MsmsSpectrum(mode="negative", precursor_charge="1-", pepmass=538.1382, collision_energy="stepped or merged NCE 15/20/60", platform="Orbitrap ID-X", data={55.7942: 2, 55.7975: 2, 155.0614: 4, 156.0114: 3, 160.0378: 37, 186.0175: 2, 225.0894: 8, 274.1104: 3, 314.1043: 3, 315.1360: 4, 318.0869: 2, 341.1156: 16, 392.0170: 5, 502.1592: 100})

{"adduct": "[M+Cl]-", "neutral_mass": "503.1681", "formula": "C26H20F3N7O", "fragments": "502.1592 C26H19F3N7O-, 341.1156 C19H13N6O-, 315.1360 C18H15N6-, 225.0894 C11H9N6-", "class": "Benzenoids > Benzene and substituted derivatives > Anilides", "smiles": "FC(F)(F)c1cccc(NC(=O)c2ccc(C)c(Nc3nc(-c4cccnc4)nc4c3cnn4C)c2)c1", "name": "NVP-BHG712"}
